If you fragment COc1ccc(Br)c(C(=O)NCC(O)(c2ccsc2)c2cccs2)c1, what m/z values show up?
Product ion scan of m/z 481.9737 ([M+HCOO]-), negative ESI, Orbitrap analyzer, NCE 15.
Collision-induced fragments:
Strong: 351.964 [C14H11BrNO3S-] / 435.967 [C18H15BrNO3S2-] | Medium: 78.918 [Br-] / 44.998
